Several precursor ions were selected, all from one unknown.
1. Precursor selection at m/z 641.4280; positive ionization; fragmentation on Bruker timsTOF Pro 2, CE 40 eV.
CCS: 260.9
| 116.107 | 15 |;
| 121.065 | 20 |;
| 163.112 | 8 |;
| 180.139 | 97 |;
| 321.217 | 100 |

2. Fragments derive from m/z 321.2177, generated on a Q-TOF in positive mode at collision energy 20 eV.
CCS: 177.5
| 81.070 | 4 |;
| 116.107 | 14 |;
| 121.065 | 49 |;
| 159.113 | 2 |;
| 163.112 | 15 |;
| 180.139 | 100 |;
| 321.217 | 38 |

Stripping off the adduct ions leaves 320.2104 from 641.4280 as [2M+H]+, 320.2104 from 321.2177 as [M+H]+.
{"formula": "C18H28N2O3", "fragments": "from the [M+H]+ precursor, 180.139 C11H18NO+; 163.112 C11H15O+; 121.065 C8H9O+; 116.107 C6H14NO+; 81.070 C6H9+", "smiles": "C(=O)(NC(C)CCc1ccc(OC)cc1)NC1CCC(O)CC1"}
